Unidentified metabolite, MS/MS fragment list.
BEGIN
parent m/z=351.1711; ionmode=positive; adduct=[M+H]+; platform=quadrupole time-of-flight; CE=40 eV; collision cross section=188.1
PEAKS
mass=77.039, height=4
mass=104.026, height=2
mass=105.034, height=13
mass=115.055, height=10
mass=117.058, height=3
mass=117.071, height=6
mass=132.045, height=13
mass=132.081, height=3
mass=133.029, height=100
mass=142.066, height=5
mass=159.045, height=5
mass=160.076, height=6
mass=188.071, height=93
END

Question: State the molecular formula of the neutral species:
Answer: C21H22N2O3
Question: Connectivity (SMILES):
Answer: COc1cccc2c1CN(C(=O)c1cccc(C(=O)NC3CC3)c1)CC2
